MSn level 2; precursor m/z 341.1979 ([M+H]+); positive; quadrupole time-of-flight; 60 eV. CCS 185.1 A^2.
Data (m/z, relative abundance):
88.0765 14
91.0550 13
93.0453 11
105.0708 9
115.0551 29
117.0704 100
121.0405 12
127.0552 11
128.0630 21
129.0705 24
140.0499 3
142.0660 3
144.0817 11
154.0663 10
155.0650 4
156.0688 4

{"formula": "C19H24N4O2", "smiles": "CCc1nc(C#N)c(NCC(c2ccc(C)cc2)N2CCOCC2)o1", "name": "2-ethyl-5-{[2-(4-methylphenyl)-2-(morpholin-4-yl)ethyl]amino}-1,3-oxazole-4-carbonitrile"}
